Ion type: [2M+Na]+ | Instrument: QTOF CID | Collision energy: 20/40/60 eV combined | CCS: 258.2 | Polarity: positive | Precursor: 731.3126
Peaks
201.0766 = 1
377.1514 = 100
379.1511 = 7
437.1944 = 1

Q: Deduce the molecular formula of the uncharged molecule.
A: C17H26N2O4S
Q: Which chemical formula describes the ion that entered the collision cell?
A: C34H52N4NaO8S2+
